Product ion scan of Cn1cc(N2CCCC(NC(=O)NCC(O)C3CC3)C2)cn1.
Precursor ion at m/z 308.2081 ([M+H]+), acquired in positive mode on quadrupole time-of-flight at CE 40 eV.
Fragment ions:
84.0806=2
95.0607=4
108.0559=11
110.0718=2
136.0872=15
164.1190=100
207.1245=11
